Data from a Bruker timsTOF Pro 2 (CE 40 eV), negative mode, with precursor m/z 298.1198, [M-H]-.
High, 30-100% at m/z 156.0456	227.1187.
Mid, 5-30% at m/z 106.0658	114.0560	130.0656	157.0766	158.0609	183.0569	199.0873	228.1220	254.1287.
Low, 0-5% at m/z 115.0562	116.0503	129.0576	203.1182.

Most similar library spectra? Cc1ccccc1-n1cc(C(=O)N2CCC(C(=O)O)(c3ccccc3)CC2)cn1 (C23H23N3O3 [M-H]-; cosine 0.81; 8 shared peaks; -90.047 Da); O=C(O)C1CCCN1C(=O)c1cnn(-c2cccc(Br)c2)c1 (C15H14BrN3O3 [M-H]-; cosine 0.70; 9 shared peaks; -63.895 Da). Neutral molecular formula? C16H17N3O3. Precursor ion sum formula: C16H16N3O3-. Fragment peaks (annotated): 254.1287 C15H16N3O-, 227.1187 C14H15N2O-, 199.0873 C12H11N2O-, 183.0569 C11H7N2O-, 157.0766 C10H9N2-, 156.0456 C10H6NO-, 114.0560 C5H8NO2-. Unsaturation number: 10. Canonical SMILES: Cc1ccccc1-n1cc(C(=O)N2CCCC2C(=O)O)cn1.
